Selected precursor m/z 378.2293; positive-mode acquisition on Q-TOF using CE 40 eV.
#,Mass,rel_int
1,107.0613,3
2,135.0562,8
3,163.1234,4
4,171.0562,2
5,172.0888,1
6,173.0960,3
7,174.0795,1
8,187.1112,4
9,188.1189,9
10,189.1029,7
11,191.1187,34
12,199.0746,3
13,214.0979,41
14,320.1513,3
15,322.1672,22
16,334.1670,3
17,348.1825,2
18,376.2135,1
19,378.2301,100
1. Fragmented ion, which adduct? [M+H]+
2. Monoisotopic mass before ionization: 377.2216
3. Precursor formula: C22H28N5O+
4. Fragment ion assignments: 322.1672 C18H20N5O+, 214.0979 C12H12N3O+, 191.1187 C11H15N2O+
5. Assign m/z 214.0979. C12H12N3O+
6. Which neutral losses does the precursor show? C4H8 (butene) to 322.1672
7. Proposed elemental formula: C22H27N5O
8. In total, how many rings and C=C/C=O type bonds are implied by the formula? 12
9. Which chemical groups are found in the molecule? amide, aniline nitrogen, benzene ring, pyridine, pyrazole
10. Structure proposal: CC(C)Cn1ncc(C(=O)Nc2ccc3nc(N(C)C)ccc3c2)c1C1CC1
11. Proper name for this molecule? 5-cyclopropyl-N-[2-(dimethylamino)quinolin-6-yl]-1-(2-methylpropyl)-1H-pyrazole-4-carboxamide
